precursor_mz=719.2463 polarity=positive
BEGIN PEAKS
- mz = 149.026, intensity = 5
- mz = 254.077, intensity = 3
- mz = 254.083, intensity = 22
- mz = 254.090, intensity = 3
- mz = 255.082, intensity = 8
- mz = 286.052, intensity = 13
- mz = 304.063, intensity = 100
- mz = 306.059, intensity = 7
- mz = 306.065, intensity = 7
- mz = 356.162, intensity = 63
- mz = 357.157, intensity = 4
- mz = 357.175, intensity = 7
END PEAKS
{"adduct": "[2M+H]+", "formula": "C19H21NO4S", "fragments": "306.059 C18H12NO2S+; 304.063 C15H14NO4S+; 286.052 C15H12NO3S+", "rdbe": "10", "groups": "carboxylic acid; amide; benzene ring", "smiles": "CC(C)(C)S(=O)Cc1cccc(NC(=O)c2ccc(C(=O)O)cc2)c1", "name": "4-({3-[(2-methylpropane-2-sulfinyl)methyl]phenyl}carbamoyl)benzoic acid", "instrument": "Bruker timsTOF Pro 2", "collision_energy": "40 eV", "ccs": "262.8"}
